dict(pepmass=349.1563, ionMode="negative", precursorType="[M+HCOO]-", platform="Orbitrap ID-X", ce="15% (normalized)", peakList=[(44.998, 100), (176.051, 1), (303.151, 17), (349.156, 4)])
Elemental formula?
C17H21FN2O2
Structure, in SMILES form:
c1c(F)cccc1C1CC1NC(=O)N1C2CCC1C(CO)C2
